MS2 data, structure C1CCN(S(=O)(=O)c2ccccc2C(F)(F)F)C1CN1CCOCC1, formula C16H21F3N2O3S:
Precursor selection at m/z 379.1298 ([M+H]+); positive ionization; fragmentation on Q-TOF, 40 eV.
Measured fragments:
**large, above 30% of base peak** 100.0766 [C5H10NO+]; 145.0266 [C7H4F3+]; 208.9883 [C7H4F3O2S+]; 218.0086 [C8H6F2NO2S+]; 292.0623 [C12H13F3NO2S+]; 379.1304 [C16H22F3N2O3S+]
**medium, 5-30%** 82.0662 [C5H8N+]; 101.0841 [C5H11NO+]; 126.0920 [C7H12NO+]; 238.0149 [C8H7F3NO2S+]; 272.0564
**small, below 5%** 127.0993 [C7H13NO+]
CCS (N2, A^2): 171.4
